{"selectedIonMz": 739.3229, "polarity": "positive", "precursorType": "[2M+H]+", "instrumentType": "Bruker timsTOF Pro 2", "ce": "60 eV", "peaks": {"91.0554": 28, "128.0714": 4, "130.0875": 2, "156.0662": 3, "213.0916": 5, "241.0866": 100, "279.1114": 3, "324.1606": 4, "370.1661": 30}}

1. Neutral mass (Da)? 369.1576
2. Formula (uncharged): C21H23NO5
3. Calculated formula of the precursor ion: C42H47N2O10+
4. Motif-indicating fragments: 91.0554 = benzyl/tropylium
5. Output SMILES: COc1cc(C(=O)N2CCC(C)(C(=O)O)C2)ccc1OCc1ccccc1
6. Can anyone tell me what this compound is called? 1-[4-(benzyloxy)-3-methoxybenzoyl]-3-methylpyrrolidine-3-carboxylic acid
